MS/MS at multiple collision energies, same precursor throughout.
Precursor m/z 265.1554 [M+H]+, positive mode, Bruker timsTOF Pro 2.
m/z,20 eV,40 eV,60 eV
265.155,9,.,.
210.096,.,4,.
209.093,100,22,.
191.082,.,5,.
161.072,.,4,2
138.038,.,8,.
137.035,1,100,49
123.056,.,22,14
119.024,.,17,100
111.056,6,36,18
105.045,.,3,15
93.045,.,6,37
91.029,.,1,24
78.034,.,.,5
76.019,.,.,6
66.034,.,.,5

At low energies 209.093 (C10H13N2O3+) dominates the spectrum; 119.024 (C6H3N2O+) does so at high energies.
Formula: C14H20N2O3
Smiles: CC(C)COc1ccc(NC(=O)C2CCOC2)cn1
